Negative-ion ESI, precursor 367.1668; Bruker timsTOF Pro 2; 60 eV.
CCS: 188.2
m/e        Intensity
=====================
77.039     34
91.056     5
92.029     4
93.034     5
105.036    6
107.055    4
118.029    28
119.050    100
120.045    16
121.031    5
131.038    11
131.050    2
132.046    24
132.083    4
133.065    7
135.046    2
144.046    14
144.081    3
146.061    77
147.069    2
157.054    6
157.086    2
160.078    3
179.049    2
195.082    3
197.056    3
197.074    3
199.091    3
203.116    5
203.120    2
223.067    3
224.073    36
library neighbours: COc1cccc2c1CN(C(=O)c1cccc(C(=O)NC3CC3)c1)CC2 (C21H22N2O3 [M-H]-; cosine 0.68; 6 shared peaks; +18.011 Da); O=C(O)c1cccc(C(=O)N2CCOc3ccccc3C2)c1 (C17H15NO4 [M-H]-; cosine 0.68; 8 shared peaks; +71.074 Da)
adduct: [M-H]-
neutral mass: 368.1736
formula: C21H24N2O4
fragments: 224.073 C14H10NO2-; 146.061 C9H8NO-; 119.050 C8H7O-; 118.029 C7H4NO-; 77.039 C6H5-
smiles: COc1ccc(CN2CCCN(C(=O)c3cccc(C(=O)O)c3)CC2)cc1
